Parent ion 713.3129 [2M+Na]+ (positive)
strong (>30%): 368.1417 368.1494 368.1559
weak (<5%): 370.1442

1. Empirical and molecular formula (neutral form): C17H23N5OS
2. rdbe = 9
3. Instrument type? Bruker timsTOF Pro 2
4. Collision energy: 60 eV
5. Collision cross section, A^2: 257.0
